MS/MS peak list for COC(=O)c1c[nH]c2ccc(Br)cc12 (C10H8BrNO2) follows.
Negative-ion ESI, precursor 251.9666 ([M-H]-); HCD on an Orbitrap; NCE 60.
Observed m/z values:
M/Z = 78.9187 192.9535 219.9407 251.9672
relative abundance = 1.00 0.15 0.04 0.03
ann = [Br-] [C8H4BrN-] [C9H3BrNO-] [C10H7BrNO2-]
